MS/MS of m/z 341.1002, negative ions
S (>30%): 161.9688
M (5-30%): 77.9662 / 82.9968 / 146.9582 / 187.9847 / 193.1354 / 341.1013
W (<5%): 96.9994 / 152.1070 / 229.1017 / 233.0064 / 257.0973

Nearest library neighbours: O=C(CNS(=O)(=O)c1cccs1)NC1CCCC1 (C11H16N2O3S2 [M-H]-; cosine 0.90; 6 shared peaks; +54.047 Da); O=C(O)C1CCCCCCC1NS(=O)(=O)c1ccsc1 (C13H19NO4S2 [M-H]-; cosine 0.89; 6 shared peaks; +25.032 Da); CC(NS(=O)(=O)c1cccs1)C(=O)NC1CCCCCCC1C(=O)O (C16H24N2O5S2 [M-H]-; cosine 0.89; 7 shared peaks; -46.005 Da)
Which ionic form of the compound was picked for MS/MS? [M-H]-
From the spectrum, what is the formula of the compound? C15H22N2O3S2
What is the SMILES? CC(NS(=O)(=O)c1cccs1)C(=O)NCCC1=CCCCC1
Which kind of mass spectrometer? Bruker timsTOF Pro 2
Which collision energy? 40 eV
Collision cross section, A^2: 178.8
